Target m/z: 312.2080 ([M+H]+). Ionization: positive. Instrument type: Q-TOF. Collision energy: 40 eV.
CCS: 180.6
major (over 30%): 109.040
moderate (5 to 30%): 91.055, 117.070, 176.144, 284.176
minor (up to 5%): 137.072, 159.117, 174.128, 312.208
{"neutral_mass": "311.1998", "precursor_ion": "C19H26N3O+", "fragments": "176.144 C12H18N+; 117.070 C9H9+; 109.040 C5H5N2O+", "diagnostic_ions": "91.055 = benzyl/tropylium", "formula": "C19H25N3O", "rdbe": "9", "groups": "amide, benzene ring, piperidine, pyrazole", "smiles": "CCn1nc(C)cc1C(=O)N1CCC(c2ccccc2)C(C)C1"}
